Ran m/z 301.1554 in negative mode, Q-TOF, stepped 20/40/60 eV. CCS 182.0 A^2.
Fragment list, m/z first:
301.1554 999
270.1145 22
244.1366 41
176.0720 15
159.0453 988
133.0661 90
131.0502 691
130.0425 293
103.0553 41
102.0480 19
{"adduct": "[M-H]-", "formula": "C17H22N2O3", "smiles": "CNC(=O)C1CCN(C(=O)C2CCc3cccc(O)c32)CC1"}
